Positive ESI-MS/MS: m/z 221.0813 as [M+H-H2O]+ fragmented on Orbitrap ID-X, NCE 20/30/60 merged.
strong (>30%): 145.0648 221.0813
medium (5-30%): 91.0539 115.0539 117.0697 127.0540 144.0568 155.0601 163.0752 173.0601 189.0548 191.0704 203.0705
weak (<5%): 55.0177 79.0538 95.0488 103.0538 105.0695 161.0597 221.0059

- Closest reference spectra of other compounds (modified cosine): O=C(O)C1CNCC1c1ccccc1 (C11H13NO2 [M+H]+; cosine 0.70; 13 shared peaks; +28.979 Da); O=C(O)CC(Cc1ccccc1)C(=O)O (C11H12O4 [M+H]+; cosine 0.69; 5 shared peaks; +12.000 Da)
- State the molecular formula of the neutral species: C12H14O5
- PRECURSOR_FORMULA: C12H13O4+
- Assign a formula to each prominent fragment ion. 173.0601 C11H9O2+; 145.0648 C10H9O+; 91.0539 C7H7+
- Substructure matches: ketone; phenol; alcohol; methoxy; benzene ring
- Known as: (4R)-4,8-dihydroxy-7-(hydroxymethyl)-6-methoxy-1,2,3,4-tetrahydronaphthalen-1-one
- Structure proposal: COc1cc2c(c(O)c1CO)C(=O)CCC2O
